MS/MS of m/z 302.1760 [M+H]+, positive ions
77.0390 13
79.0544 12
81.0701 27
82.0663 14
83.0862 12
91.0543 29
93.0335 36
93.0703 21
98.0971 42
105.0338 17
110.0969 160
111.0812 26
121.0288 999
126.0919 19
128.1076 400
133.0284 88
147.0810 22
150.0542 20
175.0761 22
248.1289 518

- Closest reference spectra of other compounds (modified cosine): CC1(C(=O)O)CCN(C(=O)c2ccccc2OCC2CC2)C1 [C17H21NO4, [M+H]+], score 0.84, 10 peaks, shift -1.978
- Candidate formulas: C18H23NO3 (+3.1 ppm), C12H24N5O2P (+6.5 ppm), C13H23F4NO2 (+7.4 ppm), C13H21F2N5O (-8.9 ppm); 17 CHNOPSFCl formulas within 10 ppm
- Write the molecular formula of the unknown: C18H23NO3
- Molecular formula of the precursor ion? C18H24NO3+
- Which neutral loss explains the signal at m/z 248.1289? C4H6
- IHD? 8
- Annotated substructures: amide, benzene ring, pyrrolidine
- Proposed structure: O=C(c1ccccc1OCC1CC1)N1CCC2(CCOC2)C1
- What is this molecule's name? 7-[2-(cyclopropylmethoxy)benzoyl]-2-oxa-7-azaspiro[4.4]nonane
- Which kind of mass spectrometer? Bruker timsTOF Pro 2
- CE: 40 eV
- Collision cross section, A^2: 173.3
